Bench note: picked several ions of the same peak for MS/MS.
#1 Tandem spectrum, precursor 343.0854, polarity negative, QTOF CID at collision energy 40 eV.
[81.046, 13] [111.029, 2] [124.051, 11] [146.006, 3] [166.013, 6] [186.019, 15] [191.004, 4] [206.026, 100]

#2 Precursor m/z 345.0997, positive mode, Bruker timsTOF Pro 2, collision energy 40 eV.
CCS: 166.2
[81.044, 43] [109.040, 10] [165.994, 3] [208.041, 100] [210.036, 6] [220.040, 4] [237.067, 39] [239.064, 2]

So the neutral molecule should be 344.0927 from 343.0854 as [M-H]-, 344.0924 from 345.0997 as [M+H]+.
FORMULA	C14H15F3N4OS
FRAGMENTS	from the [M-H]- precursor, 206.026 C8H7F3NS-; 186.019 C8H6F2NS-; 166.013 C8H5FNS-; 124.051 C5H6N3O-; 81.046 C4H5N2-
SMILES	O=C(Cc1ccn[nH]1)N1CCCC(c2nc(C(F)(F)F)cs2)C1
